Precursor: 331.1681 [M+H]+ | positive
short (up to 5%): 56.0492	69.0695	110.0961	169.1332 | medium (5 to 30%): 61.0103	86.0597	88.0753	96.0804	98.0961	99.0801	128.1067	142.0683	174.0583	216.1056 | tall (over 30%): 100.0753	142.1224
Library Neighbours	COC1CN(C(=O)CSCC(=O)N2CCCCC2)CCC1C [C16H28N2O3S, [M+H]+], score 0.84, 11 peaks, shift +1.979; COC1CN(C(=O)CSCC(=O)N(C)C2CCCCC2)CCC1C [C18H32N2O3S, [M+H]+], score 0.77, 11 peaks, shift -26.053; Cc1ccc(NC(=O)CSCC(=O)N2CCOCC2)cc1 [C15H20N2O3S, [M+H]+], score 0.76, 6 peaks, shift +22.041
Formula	C15H26N2O4S
Smiles	C(=O)(CSCC(=O)N1CCC(C)C(OC)C1)N1CCOCC1
Instrument	Orbitrap ID-X
Collision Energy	60% (normalized)
